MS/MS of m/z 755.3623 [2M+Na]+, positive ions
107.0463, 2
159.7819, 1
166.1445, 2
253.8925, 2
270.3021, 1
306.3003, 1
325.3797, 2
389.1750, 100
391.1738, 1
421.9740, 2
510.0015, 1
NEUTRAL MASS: 366.1856
FORMULA: C21H23FN4O
FRAGMENTS: 389.1750 C21H23FN4NaO+
SMILES: Cc1ccc(C)c(-n2ncc(NC(=O)c3ccc(N(C)C)cc3F)c2C)c1
INSTRUMENT: Bruker timsTOF Pro 2
COLLISION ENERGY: stepped 20/40/60 eV
CCS: 247.1
